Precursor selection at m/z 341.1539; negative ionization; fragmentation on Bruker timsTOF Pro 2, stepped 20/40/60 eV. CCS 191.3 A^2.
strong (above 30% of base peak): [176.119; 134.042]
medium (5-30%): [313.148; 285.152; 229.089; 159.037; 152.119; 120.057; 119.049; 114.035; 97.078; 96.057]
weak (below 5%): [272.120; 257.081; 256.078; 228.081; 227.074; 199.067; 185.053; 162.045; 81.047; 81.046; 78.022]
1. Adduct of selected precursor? [M-H]-
2. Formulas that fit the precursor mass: C19H23ClN4 (+0.2 ppm), C17H19FN6O (+2.2 ppm), C15H24FN4O2P (-2.7 ppm), C11H24ClFN6O3 (+8.6 ppm); 54 CHNOPSFCl formulas within 10 ppm
3. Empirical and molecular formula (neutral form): C17H19FN6O
4. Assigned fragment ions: 152.119 C8H14N3-
5. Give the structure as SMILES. Cc1cc(NC(=O)c2cn(-c3ccc(F)cc3)nn2)n(C(C)(C)C)n1
